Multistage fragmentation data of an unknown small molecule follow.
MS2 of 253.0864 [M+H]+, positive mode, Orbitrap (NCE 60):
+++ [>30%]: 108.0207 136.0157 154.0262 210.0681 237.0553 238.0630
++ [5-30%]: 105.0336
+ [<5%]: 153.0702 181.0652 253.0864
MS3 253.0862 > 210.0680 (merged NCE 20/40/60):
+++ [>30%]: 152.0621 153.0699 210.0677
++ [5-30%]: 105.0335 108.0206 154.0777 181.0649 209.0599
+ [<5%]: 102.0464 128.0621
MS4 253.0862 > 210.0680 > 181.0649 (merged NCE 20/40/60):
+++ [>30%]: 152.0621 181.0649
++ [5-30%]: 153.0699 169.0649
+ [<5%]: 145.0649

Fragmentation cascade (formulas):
C16H13O3+ -(C2H3O)-> C14H10O2+ -(CHO)-> C13H9O+
FORMULA	C16H12O3
CLASS	O-methylated flavonoids
SMILES	COc1cccc2oc(-c3ccccc3)cc(=O)c12
NAME	5-Methoxyflavone
